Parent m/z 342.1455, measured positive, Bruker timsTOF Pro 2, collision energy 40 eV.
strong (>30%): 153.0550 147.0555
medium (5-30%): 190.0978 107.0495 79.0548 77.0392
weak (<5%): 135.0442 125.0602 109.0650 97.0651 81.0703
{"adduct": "[M+H]+", "formula": "C18H19N3O4", "groups": "carboxylic acid; tertiary amine; benzene ring; furan; pyrimidine", "smiles": "Cc1cc(C(C)N(C)Cc2nc3ccccc3c(=O)[nH]2)oc1C(=O)O", "name": "3-methyl-5-(1-{methyl[(4-oxo-3,4-dihydroquinazolin-2-yl)methyl]amino}ethyl)furan-2-carboxylic acid"}
